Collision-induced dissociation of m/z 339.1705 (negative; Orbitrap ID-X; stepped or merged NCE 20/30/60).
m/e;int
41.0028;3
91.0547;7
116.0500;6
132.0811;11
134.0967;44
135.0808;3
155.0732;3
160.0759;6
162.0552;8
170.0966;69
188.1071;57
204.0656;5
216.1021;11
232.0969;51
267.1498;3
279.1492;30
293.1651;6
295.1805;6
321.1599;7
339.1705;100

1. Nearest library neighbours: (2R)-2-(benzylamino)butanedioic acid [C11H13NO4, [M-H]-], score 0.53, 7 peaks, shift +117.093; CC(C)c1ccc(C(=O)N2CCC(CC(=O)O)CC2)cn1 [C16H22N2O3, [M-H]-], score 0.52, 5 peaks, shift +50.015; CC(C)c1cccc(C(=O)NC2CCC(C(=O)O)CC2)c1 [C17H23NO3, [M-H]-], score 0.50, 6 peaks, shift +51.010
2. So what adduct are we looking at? [M-H]-
3. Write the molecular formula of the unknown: C20H24N2O3
4. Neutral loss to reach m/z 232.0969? C7H9N
5. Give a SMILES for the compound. O=C(O)C(CC(=O)Nc1c(C)cccc1CC)NCc1ccccc1
6. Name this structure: 2-(benzylamino)-4-((2-ethyl-6-methylphenyl)amino)-4-oxobutanoic acid
